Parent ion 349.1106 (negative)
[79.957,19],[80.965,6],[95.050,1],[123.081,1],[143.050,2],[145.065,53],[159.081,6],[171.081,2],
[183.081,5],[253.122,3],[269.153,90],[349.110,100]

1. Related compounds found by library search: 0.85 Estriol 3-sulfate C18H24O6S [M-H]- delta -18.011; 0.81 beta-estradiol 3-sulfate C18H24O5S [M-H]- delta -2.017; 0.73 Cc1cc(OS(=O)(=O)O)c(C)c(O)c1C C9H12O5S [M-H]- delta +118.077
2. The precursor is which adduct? [M-H]-
3. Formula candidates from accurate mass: C9H13F3N10O2 (+1.1 ppm), C18H22O5S (-2.6 ppm), C8H18ClF3N8O2 (-4.2 ppm); 48 CHNOPSFCl formulas within 5 ppm
4. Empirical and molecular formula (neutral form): C18H22O5S
5. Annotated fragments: 269.153 C18H21O2-; 159.081 C11H11O-; 145.065 C10H9O-; 80.965 HO3S-; 79.957 O3S-
6. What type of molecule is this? Lipids and lipid-like molecules > Steroids and steroid derivatives > Sulfated steroids
7. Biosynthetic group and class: Terpenoids > Steroids
8. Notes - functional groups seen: ketone, sulfate ester, benzene ring, steroid-type tetracycle
9. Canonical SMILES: c1c(OS(=O)(=O)O)ccc2c1CCC1C2CCC2(C)C(=O)CCC12
10. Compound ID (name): Estrone sulfate
11. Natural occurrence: Homo sapiens
12. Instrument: Orbitrap ID-X, MSn scans merged into one pseudo-MS2
13. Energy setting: merged NCE 20/40/45/60
